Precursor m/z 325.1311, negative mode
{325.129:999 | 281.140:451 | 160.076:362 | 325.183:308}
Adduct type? [M-H]-
Formulas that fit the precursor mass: C12H21F3N4OS (-1.4 ppm), C17H18N4O3 (+1.5 ppm), C11H24Cl2N6O (-1.5 ppm), C13H23FO8 (+2.1 ppm), C13H26O7S (-4.7 ppm); 22 CHNOPSFCl formulas within 5 ppm
Predicted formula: C17H18N4O3
Major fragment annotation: 281.140 C16H17N4O-
Calc. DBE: 11
Connectivity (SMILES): Cc1cc(C(=O)O)nc(N2CCCC(C(=O)c3ccccn3)C2)n1
Instrument: Orbitrap ID-X
Which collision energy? NCE 20
